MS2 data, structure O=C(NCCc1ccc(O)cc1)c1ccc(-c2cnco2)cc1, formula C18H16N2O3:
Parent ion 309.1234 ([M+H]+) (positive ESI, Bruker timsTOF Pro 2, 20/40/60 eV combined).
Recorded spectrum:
strong (>30%): 172.040 121.065
medium (5-30%): 89.039 77.039 103.054 309.124 91.054 93.070 144.045 116.050
weak (<5%): 117.034
